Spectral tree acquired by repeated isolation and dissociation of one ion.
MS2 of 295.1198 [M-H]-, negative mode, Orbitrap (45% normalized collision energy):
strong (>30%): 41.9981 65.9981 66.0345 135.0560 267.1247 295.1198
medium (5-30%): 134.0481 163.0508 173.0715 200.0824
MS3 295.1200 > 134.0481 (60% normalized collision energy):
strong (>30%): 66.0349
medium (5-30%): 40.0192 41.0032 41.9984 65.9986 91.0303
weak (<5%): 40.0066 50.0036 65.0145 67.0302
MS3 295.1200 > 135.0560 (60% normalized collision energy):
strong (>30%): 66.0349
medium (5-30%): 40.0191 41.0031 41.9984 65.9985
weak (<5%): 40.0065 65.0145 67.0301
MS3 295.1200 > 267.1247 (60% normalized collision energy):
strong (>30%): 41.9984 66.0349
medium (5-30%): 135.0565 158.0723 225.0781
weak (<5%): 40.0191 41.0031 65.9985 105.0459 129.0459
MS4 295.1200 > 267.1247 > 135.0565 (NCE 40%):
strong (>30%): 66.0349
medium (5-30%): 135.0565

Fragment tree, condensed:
C16H15N4O2- -(C9H9N2O)-> C7H6N2O-
C16H15N4O2- -(C9H8N2O)-> C7H7N2O-
C16H15N4O2- -(CO)-> C15H15N4O- -(C8H8N2)-> C7H7N2O-
Provide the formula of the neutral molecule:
C16H16N4O2
Identify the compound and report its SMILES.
O=C(c1cc(=O)[nH]c(C2CC2)n1)N1CCCc2ncccc21
